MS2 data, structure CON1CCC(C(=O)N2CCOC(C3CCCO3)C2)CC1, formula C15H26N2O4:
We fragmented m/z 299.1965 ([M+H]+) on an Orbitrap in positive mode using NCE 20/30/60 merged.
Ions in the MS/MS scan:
mz: 55.054 56.050 57.057 67.042 74.060 80.050 82.065 84.081 85.065 97.065 98.060 99.044 112.076 142.086 154.087 158.118 197.129 212.129 267.171 299.197
Rel. Int.: 0.06 0.04 0.04 0.05 0.07 0.07 1.00 0.04 0.06 0.10 0.03 0.03 0.09 0.22 0.12 0.29 0.11 0.05 0.23 0.77
ann: [C4H7+] [C3H6N+] [C3H7N+] [C4H5N+] [C3H8NO+] [C5H6N+] [C5H8N+] [C5H10N+] [C5H9O+] [C6H9O+] [C5H8NO+] [C5H7O2+] [C6H10NO+] [C7H12NO2+] [C8H12NO2+] [C8H16NO2+] [C10H17N2O2+] [C11H18NO3+] [C14H23N2O3+] [C15H27N2O4+]
